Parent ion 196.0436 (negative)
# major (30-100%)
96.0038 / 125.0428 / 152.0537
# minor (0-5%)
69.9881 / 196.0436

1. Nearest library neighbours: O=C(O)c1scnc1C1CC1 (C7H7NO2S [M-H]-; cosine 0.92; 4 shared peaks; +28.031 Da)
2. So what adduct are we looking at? [M-H]-
3. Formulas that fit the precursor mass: C9H11NO2S (-0.9 ppm), C7H5F2N5 (-2.2 ppm), C4H12ClN5S (+3.5 ppm), C6H9F2NO4 (+4.6 ppm)
4. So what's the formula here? C9H11NO2S
5. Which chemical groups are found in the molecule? carboxylic acid, thiazole
6. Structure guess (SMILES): O=C(O)c1scnc1C1CCCC1
7. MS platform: Orbitrap ID-X, MSn scans merged into one pseudo-MS2
8. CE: NCE 15/20/40/60 merged
